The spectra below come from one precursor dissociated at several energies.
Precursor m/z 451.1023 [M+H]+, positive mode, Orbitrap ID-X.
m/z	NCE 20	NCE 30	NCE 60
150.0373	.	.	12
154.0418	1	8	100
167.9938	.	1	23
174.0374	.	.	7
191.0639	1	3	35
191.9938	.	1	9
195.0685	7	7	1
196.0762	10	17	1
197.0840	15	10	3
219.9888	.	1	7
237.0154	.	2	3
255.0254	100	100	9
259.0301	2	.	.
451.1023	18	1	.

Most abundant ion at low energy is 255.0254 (C10H11N2O2S2+); at high energy it is 154.0418 (C8H9ClN+).
1. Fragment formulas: 255.0254 C10H11N2O2S2+; 197.0840 C10H14ClN2+; 191.0639 C10H11N2S+; 167.9938 C7H6NS2+; 154.0418 C8H9ClN+
2. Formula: C20H23ClN4O2S2
3. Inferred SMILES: Cc1cc(-c2c(C)sc(C)c2S(=O)(=O)N2CCN(c3cccc(Cl)c3)CC2)n[nH]1
4. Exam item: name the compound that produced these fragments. 1-(3-CHLOROPHENYL)-4-{[2,5-DIMETHYL-4-(3-METHYL-1H-PYRAZOL-5-YL)THIOPHEN-3-YL]SULFONYL}PIPERAZINE
